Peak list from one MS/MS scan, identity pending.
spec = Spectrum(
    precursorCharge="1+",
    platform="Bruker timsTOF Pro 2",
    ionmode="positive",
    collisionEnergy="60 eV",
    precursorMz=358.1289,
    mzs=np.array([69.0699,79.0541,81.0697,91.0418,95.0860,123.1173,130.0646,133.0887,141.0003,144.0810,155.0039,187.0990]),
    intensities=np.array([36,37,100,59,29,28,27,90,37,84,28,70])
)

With [M+H]+ as the ion type, we get M = 358.1289 - 1.0073 = 357.1216.
formula_candidates=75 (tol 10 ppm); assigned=C17H21F2NO3S; error=+1.7 ppm; rdbe=7
Fragments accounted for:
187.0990 C12H13NO+, loss of C5H9F2O2S
144.0810 C10H10N+, loss of C7H12F2O3S
141.0003 C6H5O2S+, loss of C11H17F2NO
133.0887 C9H11N+, loss of C8H11F2O3S
95.0860 C7H11+, loss of C10H11F2NO3S
91.0418 C6H5N+, loss of C11H17F2O3S
81.0697 C6H9+, loss of C11H13F2NO3S
79.0541 C6H7+, loss of C11H15F2NO3S
69.0699 C5H9+, loss of C12H13F2NO3S; prenyl cation
Cleavage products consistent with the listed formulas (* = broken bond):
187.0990 *c1ccc(NC(=O)C2C(*)C2(C)C)cc1
141.0003 *c1ccc(S(*)(=O)=O)cc1
91.0418 *Nc1ccc(*)cc1
79.0541 *c1ccc(*)cc1
The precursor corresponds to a C17H21F2NO3S species with structure C1(C(=O)Nc2ccc(S(=O)(=O)C(F)F)cc2)C(C=C(C)C)C1(C)C.
Heads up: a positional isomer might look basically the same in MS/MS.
